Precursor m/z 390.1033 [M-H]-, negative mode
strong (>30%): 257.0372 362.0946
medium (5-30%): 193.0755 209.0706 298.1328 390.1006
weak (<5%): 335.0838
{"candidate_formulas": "C20H17N5O2S (+0.7 ppm), C13H27Cl2N3O4S (+1.6 ppm), C11H18ClN9O5 (-3.5 ppm), C12H21F3N3O6P (-3.7 ppm), C22H18ClN3O2 (+4.7 ppm); 68 CHNOPSFCl formulas within 5 ppm", "formula": "C20H17N5O2S", "smiles": "Cc1ccccc1NS(=O)(=O)c1ccc(-c2ccc(-n3cnnn3)cc2)cc1", "instrument": "Orbitrap ID-X", "collision_energy": "NCE 20"}
